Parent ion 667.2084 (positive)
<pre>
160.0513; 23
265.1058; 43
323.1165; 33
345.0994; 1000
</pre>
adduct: [2M+Na]+
formula: C14H18N4O3S
smiles: Cc1nn2cccnc2c1C(=O)NCC1(S(C)(=O)=O)CCC1
instrument: Bruker timsTOF Pro 2
collision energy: 40 eV
ccs: 251.6
